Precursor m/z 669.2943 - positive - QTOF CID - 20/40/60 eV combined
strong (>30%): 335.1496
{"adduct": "[2M+H]+", "neutral_mass": "334.1430", "formula": "C19H18N4O2", "fragments": "335.1496 C19H19N4O2+", "smiles": "Cn1c(-c2cccc(NC(=O)C3CCC(=O)N3)c2)nc2ccccc21"}
